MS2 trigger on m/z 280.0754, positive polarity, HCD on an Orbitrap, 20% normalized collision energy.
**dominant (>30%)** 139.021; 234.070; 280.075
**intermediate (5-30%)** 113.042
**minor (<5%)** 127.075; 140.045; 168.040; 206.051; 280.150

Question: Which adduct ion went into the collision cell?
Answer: [M+H]+
Question: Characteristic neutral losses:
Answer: CH2O2 (formic acid (or H2O + CO)) to 234.070
Question: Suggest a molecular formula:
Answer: C12H13N3O3S
Question: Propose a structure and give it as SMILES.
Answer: Cc1cc(C(=O)Nc2cnn(CC(=O)O)c2)sc1C
